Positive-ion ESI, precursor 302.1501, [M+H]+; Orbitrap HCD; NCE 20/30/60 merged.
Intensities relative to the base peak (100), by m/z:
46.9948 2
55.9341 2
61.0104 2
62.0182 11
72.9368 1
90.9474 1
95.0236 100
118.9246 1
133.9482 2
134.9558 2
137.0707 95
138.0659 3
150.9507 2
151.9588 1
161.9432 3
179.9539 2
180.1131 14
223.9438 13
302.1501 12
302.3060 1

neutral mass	301.1426
candidate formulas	C16H19N3O3 (+0.6 ppm), C11H22F3N3OS (-2.5 ppm), C14H24NO4P (-4.9 ppm), C11H19F4N3O2 (+4.9 ppm); 16 CHNOPSFCl formulas within 5 ppm
formula	C16H19N3O3
fragments	180.1131 C9H14N3O+, 138.0659 C6H8N3O+, 137.0707 C7H9N2O+, 95.0236 C4H3N2O+
smiles	N1(C(=O)c2cnn(C(C)C)c2)CCOc2cc(O)ccc2C1
